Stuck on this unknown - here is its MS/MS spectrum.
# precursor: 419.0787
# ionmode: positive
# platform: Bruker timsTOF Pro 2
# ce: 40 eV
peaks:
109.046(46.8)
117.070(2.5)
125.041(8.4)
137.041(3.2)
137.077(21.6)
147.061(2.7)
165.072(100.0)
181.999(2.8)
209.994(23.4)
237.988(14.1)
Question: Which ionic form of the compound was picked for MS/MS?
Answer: [M+H]+
Question: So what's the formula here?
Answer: C18H15ClF4N2O3
Question: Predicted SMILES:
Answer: O=C(Cn1cc(C(F)(F)F)cc(Cl)c1=O)NC1CCCOc2ccc(F)cc21
